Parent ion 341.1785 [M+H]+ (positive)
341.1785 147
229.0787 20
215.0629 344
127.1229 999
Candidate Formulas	C16H22F2N4O2 (+0.4 ppm), C18H26ClFN2O (-1.6 ppm), C10H24N6O7 (+1.7 ppm); 23 CHNOPSFCl formulas within 5 ppm
Formula	C16H22F2N4O2
Fragments	215.0629 C9H9F2N2O2+, 127.1229 C7H15N2+
Smiles	CN1CC2CN(C(=O)NCc3cc(OCC(F)F)ccn3)CC2C1
Instrument	Orbitrap ID-X
Collision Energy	NCE 20
